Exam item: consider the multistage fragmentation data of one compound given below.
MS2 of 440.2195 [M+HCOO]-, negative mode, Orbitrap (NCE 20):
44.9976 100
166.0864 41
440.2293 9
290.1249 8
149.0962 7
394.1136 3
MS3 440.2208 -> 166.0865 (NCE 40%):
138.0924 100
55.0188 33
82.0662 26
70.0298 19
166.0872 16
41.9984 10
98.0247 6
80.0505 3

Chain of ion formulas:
C24H30N3O5- -(C15H18N2O3)-> C9H12NO2-
{"formula": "C23H29N3O3", "smiles": "O=C(NC1CCCC1)C1CC(=O)N(c2ccc3c(c2)CCN3C(=O)C2CCC2)C1"}
